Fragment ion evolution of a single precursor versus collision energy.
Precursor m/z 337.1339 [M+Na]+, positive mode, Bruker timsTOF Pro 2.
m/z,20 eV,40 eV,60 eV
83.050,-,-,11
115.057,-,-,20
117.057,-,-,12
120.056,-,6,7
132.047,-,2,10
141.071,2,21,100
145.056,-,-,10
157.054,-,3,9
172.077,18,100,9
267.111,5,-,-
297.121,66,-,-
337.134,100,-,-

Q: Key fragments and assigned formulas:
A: 297.121 C15H18N2NaO3+; 117.057 C8H7N+; 83.050 C5H7O+
Q: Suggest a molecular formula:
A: C15H20F2N2O3
Q: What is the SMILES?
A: COCCC(=O)NC1CCN(c2ccccc2OC(F)F)C1
